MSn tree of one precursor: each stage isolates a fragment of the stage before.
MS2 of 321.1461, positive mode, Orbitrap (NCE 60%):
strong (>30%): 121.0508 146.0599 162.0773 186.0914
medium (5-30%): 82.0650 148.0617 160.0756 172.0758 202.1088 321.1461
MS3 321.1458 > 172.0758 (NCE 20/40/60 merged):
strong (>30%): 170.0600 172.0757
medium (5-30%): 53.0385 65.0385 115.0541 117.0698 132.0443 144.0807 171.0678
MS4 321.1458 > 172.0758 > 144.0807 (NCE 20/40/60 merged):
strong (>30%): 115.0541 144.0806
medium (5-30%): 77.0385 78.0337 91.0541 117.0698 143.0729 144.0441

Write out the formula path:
C17H17N6O+ -(C6H7N5)-> C11H10NO+ -(CO)-> C10H10N+
Precursor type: [M+H]+. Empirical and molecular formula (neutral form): C17H16N6O. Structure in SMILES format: c1ccc2oc(C3CCCN(c4ccc5nncn5n4)C3)nc2c1.
